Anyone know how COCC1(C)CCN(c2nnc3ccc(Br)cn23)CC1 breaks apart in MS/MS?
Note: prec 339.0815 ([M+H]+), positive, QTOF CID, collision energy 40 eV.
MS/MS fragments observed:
- 92.038 (722);
- 147.067 (360);
- 170.956 (999);
- 224.977 (324);
- 245.140 (519);
- 339.082 (351)
CCS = 173.0
